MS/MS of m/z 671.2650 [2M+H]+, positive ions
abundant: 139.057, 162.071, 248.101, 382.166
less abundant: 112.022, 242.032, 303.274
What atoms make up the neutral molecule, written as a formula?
C16H18FN3O4
Does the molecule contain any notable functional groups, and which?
amide, methoxy, benzene ring, aryl fluoride
SMILES:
C1C(OCc2nc(C(OC)c3ccc(F)cc3)no2)CN1C(C)=O
Compound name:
1-[3-({3-[(4-fluorophenyl)(methoxy)methyl]-1,2,4-oxadiazol-5-yl}methoxy)azetidin-1-yl]ethan-1-one
Instrument:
Bruker timsTOF Pro 2
CE:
60 eV
Collision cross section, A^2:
238.6
